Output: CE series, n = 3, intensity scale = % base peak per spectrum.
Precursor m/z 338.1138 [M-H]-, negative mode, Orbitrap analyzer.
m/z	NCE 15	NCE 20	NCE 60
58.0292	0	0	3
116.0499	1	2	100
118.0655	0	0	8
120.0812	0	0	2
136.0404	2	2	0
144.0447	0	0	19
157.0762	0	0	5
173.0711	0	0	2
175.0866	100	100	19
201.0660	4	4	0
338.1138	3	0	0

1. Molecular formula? C18H17N3O4
2. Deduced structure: c12ccc(NC(=O)N3c4ccccc4CC3C(=O)NC)cc1OCO2
